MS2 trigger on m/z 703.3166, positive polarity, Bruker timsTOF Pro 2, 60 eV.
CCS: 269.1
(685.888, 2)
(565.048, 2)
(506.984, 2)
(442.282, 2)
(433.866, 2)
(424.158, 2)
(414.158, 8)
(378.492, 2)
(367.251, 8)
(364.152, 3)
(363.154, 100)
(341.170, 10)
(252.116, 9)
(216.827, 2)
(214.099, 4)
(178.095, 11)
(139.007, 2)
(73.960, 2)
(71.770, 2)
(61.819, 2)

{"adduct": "[2M+Na]+", "neutral_mass": "340.1648", "formula": "C17H20N6O2", "smiles": "c1(C)cc2[nH]nc(NC(=O)c3c4c(nn3C)CCC4)c2c(=O)n1CC"}
